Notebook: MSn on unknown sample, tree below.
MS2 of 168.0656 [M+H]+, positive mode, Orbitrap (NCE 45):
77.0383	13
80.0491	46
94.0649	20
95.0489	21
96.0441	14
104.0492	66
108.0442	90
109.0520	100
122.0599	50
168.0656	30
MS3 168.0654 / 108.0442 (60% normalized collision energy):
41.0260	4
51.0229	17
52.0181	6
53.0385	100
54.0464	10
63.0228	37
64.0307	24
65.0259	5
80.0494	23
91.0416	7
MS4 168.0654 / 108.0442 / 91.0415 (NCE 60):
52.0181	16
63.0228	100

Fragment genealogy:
C8H10NO3+, minus C2H4O2 gives C6H6NO+, minus HO gives C6H5N+
Question: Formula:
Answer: C8H9NO3
Question: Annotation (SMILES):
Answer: O=c1ccc(CCC(=O)O)c[nH]1
